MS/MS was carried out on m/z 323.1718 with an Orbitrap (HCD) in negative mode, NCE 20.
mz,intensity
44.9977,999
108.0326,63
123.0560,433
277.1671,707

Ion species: [M+HCOO]-. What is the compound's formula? C14H22N4O2. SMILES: COc1ccc(NC(=O)NCC2CCN(C)CC2)cn1.
